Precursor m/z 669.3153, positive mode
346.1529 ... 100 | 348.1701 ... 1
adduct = [2M+Na]+
neutral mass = 323.1634
formula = C19H21N3O2
rdbe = 11
instrument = Bruker timsTOF Pro 2
collision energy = stepped 20/40/60 eV
ccs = 270.2
